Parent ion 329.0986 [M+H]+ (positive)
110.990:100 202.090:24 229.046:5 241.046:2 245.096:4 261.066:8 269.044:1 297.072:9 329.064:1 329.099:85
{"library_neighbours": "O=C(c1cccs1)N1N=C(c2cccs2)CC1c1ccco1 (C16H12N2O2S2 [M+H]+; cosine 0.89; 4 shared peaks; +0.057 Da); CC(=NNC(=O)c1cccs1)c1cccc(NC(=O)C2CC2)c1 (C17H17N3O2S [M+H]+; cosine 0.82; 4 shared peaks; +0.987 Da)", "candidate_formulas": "C14H20N2O3S2 (-0.6 ppm), C7H17F4N4O4P (-3.1 ppm), C22H13FO2 (+4.2 ppm); 37 CHNOPSFCl formulas within 5 ppm", "formula": "C14H20N2O3S2", "precursor_ion": "C14H21N2O3S2+", "smiles": "O=C(NCC1CCN(S(=O)(=O)C2CC2)CC1)c1ccsc1", "instrument": "Orbitrap ID-X", "collision_energy": "NCE 20"}
